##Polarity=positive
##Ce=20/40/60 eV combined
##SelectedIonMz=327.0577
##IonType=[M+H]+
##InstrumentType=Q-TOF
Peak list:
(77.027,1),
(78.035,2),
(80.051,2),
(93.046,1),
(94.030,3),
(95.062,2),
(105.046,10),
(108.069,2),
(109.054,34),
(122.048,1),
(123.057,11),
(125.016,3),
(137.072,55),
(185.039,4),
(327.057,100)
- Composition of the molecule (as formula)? C14H15ClN2O3S
- Predicted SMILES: COc1cc(CNS(=O)(=O)Cc2ccccc2Cl)ccn1
